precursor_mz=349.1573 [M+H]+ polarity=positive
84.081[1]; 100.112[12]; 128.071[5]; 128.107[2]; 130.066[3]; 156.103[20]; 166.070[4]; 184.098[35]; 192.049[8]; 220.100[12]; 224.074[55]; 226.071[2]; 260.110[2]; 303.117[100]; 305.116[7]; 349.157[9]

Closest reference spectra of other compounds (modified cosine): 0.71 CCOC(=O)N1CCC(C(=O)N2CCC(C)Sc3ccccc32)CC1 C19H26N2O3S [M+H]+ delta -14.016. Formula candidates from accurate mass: C14H28F3O2PS (+0.1 ppm), C18H24N2O3S (-2.1 ppm), C11H21FN8O2S (+2.3 ppm), C18H27ClF2S (+2.9 ppm), C9H25ClN6O6 (-6.9 ppm); 67 CHNOPSFCl formulas within 10 ppm. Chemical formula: C18H24N2O3S. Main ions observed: 303.117 C16H19N2O2S+; 184.098 C9H14NO3+; 156.103 C8H14NO2+. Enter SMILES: c1ccc2c(c1)N(C(=O)C1CCN(C(=O)OCC)CC1)CCCS2. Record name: ethyl 4-(2,3,4,5-tetrahydro-1,5-benzothiazepine-5-carbonyl)piperidine-1-carboxylate. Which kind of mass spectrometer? Bruker timsTOF Pro 2. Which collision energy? 20 eV. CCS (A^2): 180.2.
